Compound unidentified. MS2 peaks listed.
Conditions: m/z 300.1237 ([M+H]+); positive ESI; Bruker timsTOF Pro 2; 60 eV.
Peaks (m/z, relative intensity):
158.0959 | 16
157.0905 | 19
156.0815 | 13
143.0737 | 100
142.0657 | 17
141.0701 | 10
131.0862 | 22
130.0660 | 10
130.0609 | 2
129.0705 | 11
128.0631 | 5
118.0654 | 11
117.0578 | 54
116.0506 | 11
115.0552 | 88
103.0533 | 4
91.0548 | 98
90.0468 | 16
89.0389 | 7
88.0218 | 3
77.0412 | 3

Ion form [M+H]+; neutral M computed as 300.1237 - 1.0073 = 299.1164.
At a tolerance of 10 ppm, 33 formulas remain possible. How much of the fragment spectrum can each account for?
C17H17NO4 +2.2 ppm, 98%
C15H14FN5O -6.1 ppm, 99%
C18H18FNS +6.8 ppm, 99%
C10H14FN7O3 +7.4 ppm, 99%
Both C17H17NO4 and C15H14FN5O account for the product ions equally. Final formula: C17H17NO4 (+2.2 ppm, RDBE 10).
Main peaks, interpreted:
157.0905 C11H11N+, loss of C6H7O4
143.0737 C10H9N+, loss of C7H9O4
131.0862 C10H11+, loss of C7H7NO4
115.0552 C9H7+, loss of C8H11NO4
91.0548 C7H7+, loss of C10H11NO4; benzyl/tropylium
Compound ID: 2-[2-({[6-(hydroxymethyl)-4-oxo-4H-pyran-3-yl]oxy}methyl)phenyl]-2-methylpropanenitrile; molecular formula C17H17NO4; SMILES c1c(CO)occ(OCc2ccccc2C(C)(C)C#N)c1=O
